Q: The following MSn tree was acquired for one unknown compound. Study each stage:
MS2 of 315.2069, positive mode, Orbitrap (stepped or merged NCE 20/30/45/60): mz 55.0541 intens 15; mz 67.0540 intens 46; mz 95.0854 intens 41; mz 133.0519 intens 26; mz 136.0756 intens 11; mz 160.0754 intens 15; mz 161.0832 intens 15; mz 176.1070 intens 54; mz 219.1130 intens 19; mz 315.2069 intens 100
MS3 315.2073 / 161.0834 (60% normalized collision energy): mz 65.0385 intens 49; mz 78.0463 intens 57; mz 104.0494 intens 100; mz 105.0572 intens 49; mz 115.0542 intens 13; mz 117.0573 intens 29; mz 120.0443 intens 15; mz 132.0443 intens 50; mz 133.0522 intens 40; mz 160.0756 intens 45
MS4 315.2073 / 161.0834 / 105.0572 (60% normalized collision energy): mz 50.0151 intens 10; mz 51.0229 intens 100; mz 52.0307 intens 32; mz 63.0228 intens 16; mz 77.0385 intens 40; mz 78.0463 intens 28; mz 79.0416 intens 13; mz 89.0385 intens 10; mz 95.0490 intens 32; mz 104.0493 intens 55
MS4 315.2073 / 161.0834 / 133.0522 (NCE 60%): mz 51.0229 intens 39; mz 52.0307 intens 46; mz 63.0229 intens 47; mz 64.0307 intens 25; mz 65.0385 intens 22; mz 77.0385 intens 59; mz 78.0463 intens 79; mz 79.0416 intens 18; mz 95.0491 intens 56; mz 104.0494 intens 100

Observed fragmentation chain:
C19H27N2O2+, minus C9H16NO gives C10H11NO+, minus C3H4O gives C7H7N+
C19H27N2O2+, minus C9H16NO gives C10H11NO+, minus C2H4 gives C8H7NO+
1. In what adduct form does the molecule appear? [M+H]+
2. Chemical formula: C19H26N2O2
3. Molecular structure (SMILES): COc1ccccc1N1CCC(NC(=O)C(C2CC2)C2CC2)C1
